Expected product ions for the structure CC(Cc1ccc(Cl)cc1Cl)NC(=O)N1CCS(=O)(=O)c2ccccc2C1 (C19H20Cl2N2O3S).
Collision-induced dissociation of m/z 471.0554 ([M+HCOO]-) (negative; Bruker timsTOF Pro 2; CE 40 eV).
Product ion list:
> 30 % | 132.081,196.044
5–30 % | 158.977
≤ 5 % | 130.065
